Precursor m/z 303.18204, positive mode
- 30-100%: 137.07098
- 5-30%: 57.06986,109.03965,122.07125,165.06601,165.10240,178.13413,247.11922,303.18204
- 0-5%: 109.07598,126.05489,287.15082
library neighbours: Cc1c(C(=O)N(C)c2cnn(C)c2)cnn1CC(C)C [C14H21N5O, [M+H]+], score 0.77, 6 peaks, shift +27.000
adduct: [M+H]+
neutral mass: 302.1743
candidate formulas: C9H22N10S (-0.7 ppm), C16H22N4O2 (+1.6 ppm), C16H30OS2 (+3.2 ppm), C13H26ClF3N2 (+3.6 ppm), C11H23ClN8 (+4.4 ppm); 10 CHNOPSFCl formulas within 5 ppm
formula: C16H22N4O2
fragments: 247.11922 C12H15N4O2+; 137.07098 C7H9N2O+; 122.07125 C6H8N3+; 109.03965 C5H5N2O+; 57.06986 C4H9+
neutral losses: C4H8 (butene) to 247.11922
rdbe: 8
smiles: N(C)(C(=O)c1cc(C(C)(C)C)nn1C)c1ccc(OC)nc1
instrument: Orbitrap ID-X
collision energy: 45% (normalized)
